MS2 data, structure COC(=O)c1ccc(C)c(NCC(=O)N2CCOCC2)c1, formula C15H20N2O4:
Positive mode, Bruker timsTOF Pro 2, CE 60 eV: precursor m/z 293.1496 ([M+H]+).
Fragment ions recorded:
77.039 201
89.039 463
91.055 999
106.041 183
117.034 239
118.065 410
119.049 221
121.065 507
134.037 182
146.060 205
149.060 196
178.087 474
